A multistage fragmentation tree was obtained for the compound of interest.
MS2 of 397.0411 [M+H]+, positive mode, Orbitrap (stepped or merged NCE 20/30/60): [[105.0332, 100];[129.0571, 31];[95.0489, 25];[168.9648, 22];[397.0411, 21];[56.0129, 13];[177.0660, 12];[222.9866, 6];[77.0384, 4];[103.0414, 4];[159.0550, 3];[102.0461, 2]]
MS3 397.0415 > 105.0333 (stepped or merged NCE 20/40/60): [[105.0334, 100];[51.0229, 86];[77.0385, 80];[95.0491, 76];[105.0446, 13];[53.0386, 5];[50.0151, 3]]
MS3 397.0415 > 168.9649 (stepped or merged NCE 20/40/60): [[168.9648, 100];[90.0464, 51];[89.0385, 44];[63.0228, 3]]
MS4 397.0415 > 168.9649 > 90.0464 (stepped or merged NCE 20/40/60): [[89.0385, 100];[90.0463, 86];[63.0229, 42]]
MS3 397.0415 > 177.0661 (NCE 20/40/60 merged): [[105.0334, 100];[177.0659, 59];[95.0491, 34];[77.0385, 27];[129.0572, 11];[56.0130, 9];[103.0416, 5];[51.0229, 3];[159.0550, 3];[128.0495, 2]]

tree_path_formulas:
C17H14BrN6O+ -(C10H8N6O)-> C7H6Br+ -(Br)-> C7H6+
formula	C17H13BrN6O
smiles	Brc1ccccc1Cc1nnn(Cc2noc(-c3ccccc3)n2)n1
